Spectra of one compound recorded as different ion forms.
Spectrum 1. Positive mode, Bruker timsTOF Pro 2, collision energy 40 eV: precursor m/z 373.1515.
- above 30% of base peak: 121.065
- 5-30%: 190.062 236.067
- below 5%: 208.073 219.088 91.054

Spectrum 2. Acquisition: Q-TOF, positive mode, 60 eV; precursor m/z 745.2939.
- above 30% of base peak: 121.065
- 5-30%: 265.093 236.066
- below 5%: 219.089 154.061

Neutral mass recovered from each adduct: 372.1442 from 373.1515 as [M+H]+, 372.1433 from 745.2939 as [2M+H]+.
{"formula": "C18H20N4O5", "fragments": "from the [M+H]+ precursor, 236.067 C10H10N3O4+; 208.073 C9H10N3O3+; 190.062 C9H8N3O2+; 121.065 C8H9O+", "name": "2-(3-{1-[(4-methoxyphenyl)methyl]-5-oxopyrrolidine-3-amido}-1H-pyrazol-1-yl)acetic acid", "smiles": "COc1ccc(CN2CC(C(=O)Nc3ccn(CC(=O)O)n3)CC2=O)cc1"}
